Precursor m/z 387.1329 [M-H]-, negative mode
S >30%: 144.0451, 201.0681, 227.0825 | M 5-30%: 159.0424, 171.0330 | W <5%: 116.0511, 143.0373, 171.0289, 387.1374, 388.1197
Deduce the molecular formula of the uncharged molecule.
C21H19F3N2O2
RDB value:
12
Structure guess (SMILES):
CC(Cc1ccccc1C(F)(F)F)N(C)C(=O)c1c[nH]c(=O)c2ccccc12
Which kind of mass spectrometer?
Bruker timsTOF Pro 2
Which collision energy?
40 eV
Collision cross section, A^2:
205.4
